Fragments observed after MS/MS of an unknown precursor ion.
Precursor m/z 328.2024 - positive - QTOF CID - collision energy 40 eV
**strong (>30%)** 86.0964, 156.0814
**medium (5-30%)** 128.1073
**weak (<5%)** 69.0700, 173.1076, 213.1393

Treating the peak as [M+H]+ leaves a neutral of 328.2024 - 1.0073 = 327.1951 Da.
27 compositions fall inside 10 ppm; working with C19H25N3O2 (+1.4 ppm; RDBE 9).
Main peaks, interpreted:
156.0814 C11H10N+, loss of C8H16N2O2
128.1073 C7H14NO+, loss of C12H12N2O
86.0964 C5H12N+, loss of C14H14N2O2
Cleaved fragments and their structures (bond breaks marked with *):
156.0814 *CCc1cccc2cccnc12
128.1073 *C(NC(C)=O)C(C)(C)C
86.0964 *NC(*)C(C)(C)C
Pretty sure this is CC(=O)NC(C(=O)NCCc1cccc2cccnc12)C(C)(C)C - formula checks out as C19H25N3O2.
